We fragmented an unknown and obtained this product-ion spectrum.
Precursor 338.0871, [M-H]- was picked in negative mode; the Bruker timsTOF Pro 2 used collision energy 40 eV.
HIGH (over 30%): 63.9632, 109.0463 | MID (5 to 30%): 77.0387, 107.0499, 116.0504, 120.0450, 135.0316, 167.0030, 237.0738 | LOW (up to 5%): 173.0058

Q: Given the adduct [M-H]-, what is the neutral mass? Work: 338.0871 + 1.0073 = 339.0944 Da.
Accurate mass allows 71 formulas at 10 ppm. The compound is C16H18FNO4S (+0.9 ppm, 8 rings plus double bonds).
Fragment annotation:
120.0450 C7H6NO-, loss of C9H11FO3S
116.0504 C8H6N-, loss of C8H11FO4S
109.0463 C7H6F-, loss of C9H11NO4S
107.0499 C7H7O-, loss of C9H10FNO3S
77.0387 C6H5-, loss of C10H12FNO4S
63.9632 O2S-, loss of C16H17FNO2
Candidate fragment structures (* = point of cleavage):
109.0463 *Cc1ccccc1F
77.0387 *c1ccccc1*
Taken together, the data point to N-[(2,5-dimethoxyphenyl)methyl]-1-(2-fluorophenyl)methanesulfonamide (C16H18FNO4S; COc1ccc(OC)c(CNS(=O)(=O)Cc2ccccc2F)c1).
